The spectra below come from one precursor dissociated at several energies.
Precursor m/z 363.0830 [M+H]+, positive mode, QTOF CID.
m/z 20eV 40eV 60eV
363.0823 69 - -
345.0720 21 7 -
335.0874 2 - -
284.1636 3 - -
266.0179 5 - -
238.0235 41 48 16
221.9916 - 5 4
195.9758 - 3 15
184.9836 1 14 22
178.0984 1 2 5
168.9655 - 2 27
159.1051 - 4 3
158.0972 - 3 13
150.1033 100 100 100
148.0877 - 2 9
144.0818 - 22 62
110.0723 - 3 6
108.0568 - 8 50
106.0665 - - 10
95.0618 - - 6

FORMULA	C16H19BrN4O
SMILES	c1(N2CCCC(Nc3ccc(Br)c(C)c3)C2=O)cnn(C)c1
